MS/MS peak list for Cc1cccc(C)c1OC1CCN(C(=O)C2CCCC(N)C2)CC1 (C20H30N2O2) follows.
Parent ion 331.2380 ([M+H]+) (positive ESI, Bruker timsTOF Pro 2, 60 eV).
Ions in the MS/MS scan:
major (30-100%): [126.091 [C7H12NO+], 105.070 [C8H9+], 84.081 [C5H10N+], 81.070 [C6H9+], 79.055 [C6H7+]]
moderate (5-30%): [98.097 [C6H12N+], 83.086 [C6H11+], 77.039 [C6H5+]]
CCS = 189.6
